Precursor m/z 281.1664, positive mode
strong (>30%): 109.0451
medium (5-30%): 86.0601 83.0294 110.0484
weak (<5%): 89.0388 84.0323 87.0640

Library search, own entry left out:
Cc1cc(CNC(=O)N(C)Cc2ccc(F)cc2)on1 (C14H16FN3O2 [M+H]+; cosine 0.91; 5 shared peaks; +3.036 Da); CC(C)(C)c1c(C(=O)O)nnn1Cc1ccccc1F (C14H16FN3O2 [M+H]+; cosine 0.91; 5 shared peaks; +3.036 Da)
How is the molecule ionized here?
[M+H]+
Formula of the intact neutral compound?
C15H21FN2O2
Structure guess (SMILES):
CC(CCc1cccc(F)c1)N1CCOC(C(N)=O)C1
Can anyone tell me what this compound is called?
4-[4-(3-fluorophenyl)butan-2-yl]morpholine-2-carboxamide
Instrument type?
Bruker timsTOF Pro 2
CE:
60 eV
CCS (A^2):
158.9
